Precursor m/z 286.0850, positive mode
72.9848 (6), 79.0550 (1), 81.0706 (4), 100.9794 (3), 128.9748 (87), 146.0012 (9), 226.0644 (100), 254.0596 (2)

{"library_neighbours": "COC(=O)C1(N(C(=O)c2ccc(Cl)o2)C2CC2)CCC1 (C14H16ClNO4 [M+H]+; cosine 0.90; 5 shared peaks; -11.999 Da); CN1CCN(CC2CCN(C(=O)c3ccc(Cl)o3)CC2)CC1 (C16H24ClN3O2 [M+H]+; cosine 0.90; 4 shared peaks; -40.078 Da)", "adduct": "[M+H]+", "neutral_mass": "285.0768", "formula": "C13H16ClNO4", "fragments": "226.0644 C11H13ClNO2+; 146.0012 C5H5ClNO2+; 128.9748 C5H2ClO2+", "rdbe": "6", "groups": "ester; amide; methoxy; furan; aryl chloride", "smiles": "COC(=O)C1(NC(=O)c2ccc(Cl)o2)CCCCC1", "instrument": "Bruker timsTOF Pro 2", "collision_energy": "stepped 20/40/60 eV"}
